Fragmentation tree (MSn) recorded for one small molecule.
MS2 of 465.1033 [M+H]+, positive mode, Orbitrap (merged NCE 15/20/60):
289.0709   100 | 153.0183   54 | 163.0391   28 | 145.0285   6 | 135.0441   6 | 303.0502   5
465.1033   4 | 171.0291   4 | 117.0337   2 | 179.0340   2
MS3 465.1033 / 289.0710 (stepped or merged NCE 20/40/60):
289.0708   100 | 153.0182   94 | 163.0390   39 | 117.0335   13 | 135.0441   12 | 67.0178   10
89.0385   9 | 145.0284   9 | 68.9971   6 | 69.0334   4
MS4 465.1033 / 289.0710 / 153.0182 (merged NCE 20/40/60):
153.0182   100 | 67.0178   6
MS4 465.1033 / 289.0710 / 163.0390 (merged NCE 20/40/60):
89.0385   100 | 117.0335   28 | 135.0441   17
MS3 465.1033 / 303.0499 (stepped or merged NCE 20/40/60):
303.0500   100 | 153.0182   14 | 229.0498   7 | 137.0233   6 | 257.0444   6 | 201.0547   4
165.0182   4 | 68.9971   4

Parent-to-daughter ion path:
C21H21O12+, minus C6H8O6 gives C15H13O6+, minus C8H8O2 gives C7H5O4+
C21H21O12+, minus C6H8O6 gives C15H13O6+, minus C6H6O3 gives C9H7O3+
C21H21O12+, minus C6H10O5 gives C15H11O7+
Suggest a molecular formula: C21H20O12. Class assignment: Flavonoid glycosides. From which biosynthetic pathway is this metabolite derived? Shikimates and Phenylpropanoids / Flavonoids. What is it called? Eriodictyol 7-O-glucuronide. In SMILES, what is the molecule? O=C1CC(c2ccc(O)c(O)c2)Oc2cc(OC3OC(C(=O)O)C(O)C(O)C3O)cc(O)c21.
